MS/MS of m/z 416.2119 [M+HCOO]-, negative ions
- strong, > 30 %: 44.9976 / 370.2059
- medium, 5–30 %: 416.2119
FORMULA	C17H27F2N5O2
NEUTRAL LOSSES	CH2O2 (formic acid from the adduct) to 370.2059
SMILES	O=C(NCc1nccn1C(F)F)NCC1(N2CCOCC2)CCCCC1
NAME	3-{[1-(difluoromethyl)-1H-imidazol-2-yl]methyl}-1-{[1-(morpholin-4-yl)cyclohexyl]methyl}urea
INSTRUMENT	Orbitrap ID-X
COLLISION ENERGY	NCE 15
